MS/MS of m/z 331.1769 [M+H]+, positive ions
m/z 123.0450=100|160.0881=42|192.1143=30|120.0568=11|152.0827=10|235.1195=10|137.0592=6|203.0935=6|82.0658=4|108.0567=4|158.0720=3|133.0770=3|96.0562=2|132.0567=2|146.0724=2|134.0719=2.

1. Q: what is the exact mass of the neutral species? 330.1692
2. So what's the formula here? C17H22N4O3
3. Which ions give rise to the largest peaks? 235.1195 C11H15N4O2+, 203.0935 C10H11N4O+, 192.1143 C10H14N3O+, 160.0881 C9H10N3+, 152.0827 C7H10N3O+, 137.0592 C8H9O2+, 123.0450 C7H7O2+, 120.0568 C6H6N3+
4. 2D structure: o1c(C)cc(C)c1C(=O)NCC1CC(OC)CN1c1ccncn1
5. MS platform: Bruker timsTOF Pro 2
6. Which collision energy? 40 eV
7. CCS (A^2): 184.1
